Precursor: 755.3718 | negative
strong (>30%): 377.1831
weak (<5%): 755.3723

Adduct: [2M-H]-
Formula: C18H26N4O5
Instrument: Bruker timsTOF Pro 2
Collision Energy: 20 eV
Ccs: 266.3
